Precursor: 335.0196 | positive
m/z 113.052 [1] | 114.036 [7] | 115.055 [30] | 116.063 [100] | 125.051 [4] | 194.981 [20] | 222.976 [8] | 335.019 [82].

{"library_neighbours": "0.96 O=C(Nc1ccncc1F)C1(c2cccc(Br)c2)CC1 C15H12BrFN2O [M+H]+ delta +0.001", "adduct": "[M+H]+", "formula": "C15H12BrFN2O", "precursor_ion": "C15H13BrFN2O+", "fragments": "222.976 C10H8BrO+, 125.051 C6H6FN2+", "smiles": "O=C(Nc1ccncc1F)C1(c2ccccc2Br)CC1", "name": "1-(2-bromophenyl)-N-(3-fluoropyridin-4-yl)cyclopropane-1-carboxamide", "instrument": "Bruker timsTOF Pro 2", "collision_energy": "20/40/60 eV combined", "ccs": "165.6"}
